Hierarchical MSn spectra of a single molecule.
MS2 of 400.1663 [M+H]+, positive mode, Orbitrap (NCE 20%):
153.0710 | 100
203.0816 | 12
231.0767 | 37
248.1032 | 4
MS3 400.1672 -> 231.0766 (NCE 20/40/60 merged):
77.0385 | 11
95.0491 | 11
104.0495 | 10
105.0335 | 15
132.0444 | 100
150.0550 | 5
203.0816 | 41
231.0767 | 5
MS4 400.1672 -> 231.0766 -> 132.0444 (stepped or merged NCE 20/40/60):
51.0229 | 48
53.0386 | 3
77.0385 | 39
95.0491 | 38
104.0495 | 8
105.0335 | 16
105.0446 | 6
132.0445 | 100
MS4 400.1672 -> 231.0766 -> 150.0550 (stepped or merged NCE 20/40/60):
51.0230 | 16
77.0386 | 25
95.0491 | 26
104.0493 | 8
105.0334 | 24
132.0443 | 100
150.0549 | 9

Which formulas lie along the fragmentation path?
C21H23FN3O4+ -(C9H12FNO)-> C12H11N2O3+ -(C4H5NO2)-> C8H6NO+
Q: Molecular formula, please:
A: C21H22FN3O4
Q: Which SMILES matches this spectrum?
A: CCn1c(=O)c2ccccc2n(CC(=O)NC(C)c2cc(F)ccc2OC)c1=O
